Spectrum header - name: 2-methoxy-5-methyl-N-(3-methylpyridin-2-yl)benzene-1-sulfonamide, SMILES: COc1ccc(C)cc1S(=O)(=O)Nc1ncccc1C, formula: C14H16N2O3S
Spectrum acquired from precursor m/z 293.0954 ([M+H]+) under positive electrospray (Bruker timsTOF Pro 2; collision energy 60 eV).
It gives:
77.040, 29 (C6H5+) / 79.054, 3 (C6H7+) / 80.051, 56 (C5H6N+) / 81.059, 25 / 91.043, 22 (C6H5N+) / 91.055, 100 (C7H7+) / 94.042, 4 / 105.034, 8 (C7H5O+) / 106.042, 3 (C7H6O+) / 107.050, 4 (C7H7O+) / 107.061, 28 (C6H7N2+) / 108.069, 49 (C6H8N2+) / 121.065, 3 (C8H9O+) / 181.077, 3 / 182.084, 5 / 183.093, 7 / 195.092, 5 / 197.107, 5 / 211.087, 9
Ion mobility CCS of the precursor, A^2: 163.2
